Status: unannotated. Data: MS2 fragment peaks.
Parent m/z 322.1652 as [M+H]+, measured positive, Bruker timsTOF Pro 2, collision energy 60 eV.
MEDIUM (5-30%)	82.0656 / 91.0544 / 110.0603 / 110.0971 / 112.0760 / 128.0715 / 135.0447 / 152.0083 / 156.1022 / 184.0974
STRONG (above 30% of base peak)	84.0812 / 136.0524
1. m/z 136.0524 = C8H8O2+
2. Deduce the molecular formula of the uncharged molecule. C17H23NO5
3. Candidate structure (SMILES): COc1cc(C)ccc1OCCC(=O)N1CCC(C)(C(=O)O)C1
